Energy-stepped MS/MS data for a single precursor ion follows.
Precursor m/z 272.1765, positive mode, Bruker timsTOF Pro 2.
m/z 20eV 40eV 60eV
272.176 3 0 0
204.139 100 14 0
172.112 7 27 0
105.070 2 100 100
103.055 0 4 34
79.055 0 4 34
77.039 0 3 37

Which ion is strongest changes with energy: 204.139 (C13H18NO+) at the low end, 105.070 (C8H9+) at the high end.
So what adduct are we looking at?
[M+H]+
Q: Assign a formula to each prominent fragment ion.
204.139 C13H18NO+, 172.112 C12H14N+, 105.070 C8H9+, 103.055 C8H7+, 79.055 C6H7+, 77.039 C6H5+
Which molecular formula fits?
C16H21N3O
Connectivity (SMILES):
c1c[nH]c(C2CC(OC)CN2CCc2ccccc2)n1
